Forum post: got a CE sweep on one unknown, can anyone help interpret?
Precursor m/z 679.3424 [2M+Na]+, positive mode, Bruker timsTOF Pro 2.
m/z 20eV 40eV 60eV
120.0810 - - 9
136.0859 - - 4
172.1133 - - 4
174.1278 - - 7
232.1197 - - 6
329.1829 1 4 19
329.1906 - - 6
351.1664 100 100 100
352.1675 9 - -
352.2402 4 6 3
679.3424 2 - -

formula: C15H20N8O
smiles: Cc1cc(N2CCOC(Cn3nc(C)nc3C)C2)n2ncnc2n1
